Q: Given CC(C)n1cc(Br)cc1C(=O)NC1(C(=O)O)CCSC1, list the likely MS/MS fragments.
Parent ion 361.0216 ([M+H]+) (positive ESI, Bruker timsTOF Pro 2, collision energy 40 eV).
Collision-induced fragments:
strong (>30%): 171.9398 213.9864
medium (5-30%): 143.9449
